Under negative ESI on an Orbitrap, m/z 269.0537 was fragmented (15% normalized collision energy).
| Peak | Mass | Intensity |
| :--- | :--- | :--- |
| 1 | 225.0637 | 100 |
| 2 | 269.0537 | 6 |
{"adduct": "[M-H]-", "neutral_mass": "270.0616", "formula": "C12H9F3N2O2", "neutral_losses": "CO2 (carbon dioxide) to 225.0637", "smiles": "Cc1nn(-c2ccccc2)c(C(F)(F)F)c1C(=O)O"}
